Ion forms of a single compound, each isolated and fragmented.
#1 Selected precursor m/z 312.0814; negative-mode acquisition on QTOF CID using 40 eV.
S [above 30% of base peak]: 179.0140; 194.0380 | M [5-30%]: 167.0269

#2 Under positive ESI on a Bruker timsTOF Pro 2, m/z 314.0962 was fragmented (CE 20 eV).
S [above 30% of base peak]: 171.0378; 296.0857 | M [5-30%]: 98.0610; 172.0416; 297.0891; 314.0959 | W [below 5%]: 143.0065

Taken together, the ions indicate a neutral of 313.0887 from 312.0814 as [M-H]-; 313.0889 from 314.0962 as [M+H]+.
FORMULA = C15H17ClFNO3
FRAGMENTS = from the [M+H]+ precursor, 296.0857 C15H16ClFNO2+, 171.0378 C9H9ClF+, 98.0610 C5H8NO+
SMILES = CC(C)(C(=O)NC1CC(C(=O)O)C1)c1ccc(Cl)cc1F
